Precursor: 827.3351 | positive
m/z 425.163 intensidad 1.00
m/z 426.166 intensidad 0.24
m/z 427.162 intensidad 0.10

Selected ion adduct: [2M+Na]+
Elemental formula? C20H26N4O3S
Which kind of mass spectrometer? Bruker timsTOF Pro 2
Which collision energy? 20 eV
Collision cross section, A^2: 279.2
